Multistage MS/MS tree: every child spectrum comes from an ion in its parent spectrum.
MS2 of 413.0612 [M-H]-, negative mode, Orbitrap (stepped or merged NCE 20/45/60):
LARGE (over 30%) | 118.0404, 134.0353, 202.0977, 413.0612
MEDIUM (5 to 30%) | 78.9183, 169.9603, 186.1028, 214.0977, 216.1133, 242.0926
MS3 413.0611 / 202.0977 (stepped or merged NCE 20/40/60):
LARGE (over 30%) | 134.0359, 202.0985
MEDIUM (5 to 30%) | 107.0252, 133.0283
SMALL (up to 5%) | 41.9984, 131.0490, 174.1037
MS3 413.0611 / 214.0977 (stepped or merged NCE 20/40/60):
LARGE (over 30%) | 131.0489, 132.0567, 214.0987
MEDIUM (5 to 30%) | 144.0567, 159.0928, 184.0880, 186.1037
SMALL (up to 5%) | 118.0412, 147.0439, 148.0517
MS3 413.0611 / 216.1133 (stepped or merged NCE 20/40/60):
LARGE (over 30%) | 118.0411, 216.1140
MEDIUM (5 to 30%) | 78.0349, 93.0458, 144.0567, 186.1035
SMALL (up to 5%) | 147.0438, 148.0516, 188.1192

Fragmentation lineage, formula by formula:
C19H18BrN4O2-, minus C8H6BrNO gives C11H12N3O-
C19H18BrN4O2-, minus C7H6BrNO gives C12H12N3O-
C19H18BrN4O2-, minus C7H4BrNO gives C12H14N3O-
Formula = C19H19BrN4O2
Name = N-(4-BROMOPHENYL)-2-{3-CYCLOPENTYL-2-OXO-1H,2H,3H-IMIDAZO[4,5-B]PYRIDIN-1-YL}ACETAMIDE
Smiles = O=C(Cn1c(=O)n(C2CCCC2)c2ncccc21)Nc1ccc(Br)cc1
